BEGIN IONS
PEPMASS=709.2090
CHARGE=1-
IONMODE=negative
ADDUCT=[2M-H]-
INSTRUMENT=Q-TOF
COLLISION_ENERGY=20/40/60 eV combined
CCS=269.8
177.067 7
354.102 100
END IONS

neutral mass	355.1088
fragments	354.102 C19H17ClN3O2-; 177.067 C9H9N2O2-
formula	C19H18ClN3O2
rdbe	12
groups	amide; benzene ring; pyridine; indole; aryl chloride
smiles	O=C(NCCc1c[nH]c2c(Cl)cccc12)c1cc(C2CC2)[nH]c(=O)c1
